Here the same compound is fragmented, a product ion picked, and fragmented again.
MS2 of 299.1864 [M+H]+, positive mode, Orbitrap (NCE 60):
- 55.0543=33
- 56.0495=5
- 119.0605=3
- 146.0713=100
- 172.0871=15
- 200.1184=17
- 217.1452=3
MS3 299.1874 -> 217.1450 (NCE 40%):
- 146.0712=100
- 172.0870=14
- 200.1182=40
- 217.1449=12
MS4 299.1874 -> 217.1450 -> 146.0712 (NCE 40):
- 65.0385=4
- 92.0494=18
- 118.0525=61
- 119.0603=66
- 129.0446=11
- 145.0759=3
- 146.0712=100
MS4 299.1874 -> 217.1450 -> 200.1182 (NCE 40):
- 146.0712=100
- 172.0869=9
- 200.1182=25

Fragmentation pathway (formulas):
C17H23N4O+ -(C5H6O)-> C12H17N4+ -(C4H9N)-> C8H8N3+
C17H23N4O+ -(C5H6O)-> C12H17N4+ -(H3N)-> C12H14N3+
Question: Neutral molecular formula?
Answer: C17H22N4O
Question: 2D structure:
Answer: C1CCC1C(=O)NC1CCN(c2nc3ccccc3[nH]2)CC1
